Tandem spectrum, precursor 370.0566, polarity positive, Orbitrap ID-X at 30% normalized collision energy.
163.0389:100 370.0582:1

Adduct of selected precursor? [M+H-H2O]+
Formulas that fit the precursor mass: C19H17NO4S2 (0.0 ppm), C14H10ClN9O3 (+1.0 ppm), C11H11ClFN9O4 (-2.0 ppm), C16H15F2NO6S (+2.8 ppm), C15H16F2N3O3PS (-5.0 ppm); 87 CHNOPSFCl formulas within 5 ppm
What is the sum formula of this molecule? C19H17NO4S2
Which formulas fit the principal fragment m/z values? 163.0389 C9H7O3+
Which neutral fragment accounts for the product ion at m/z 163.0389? C10H9NS2
Output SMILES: O=C(NCC(O)(c1ccsc1)c1cccs1)c1cccc2c1OCCO2
